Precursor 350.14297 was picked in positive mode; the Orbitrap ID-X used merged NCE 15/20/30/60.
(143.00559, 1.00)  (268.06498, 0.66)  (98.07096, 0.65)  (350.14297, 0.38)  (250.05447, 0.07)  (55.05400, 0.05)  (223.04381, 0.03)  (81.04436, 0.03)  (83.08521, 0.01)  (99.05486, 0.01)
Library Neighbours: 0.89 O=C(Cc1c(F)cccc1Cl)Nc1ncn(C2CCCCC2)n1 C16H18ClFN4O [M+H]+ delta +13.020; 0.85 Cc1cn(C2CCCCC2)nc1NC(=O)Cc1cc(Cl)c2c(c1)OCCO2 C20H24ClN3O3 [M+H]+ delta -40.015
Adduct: [M+H]+
Formula: C18H21ClFN3O
Groups: amide, benzene ring, pyrazole, aryl fluoride, aryl chloride
Smiles: Cc1cc(NC(=O)Cc2ccc(F)c(Cl)c2)n(C2CCCCC2)n1
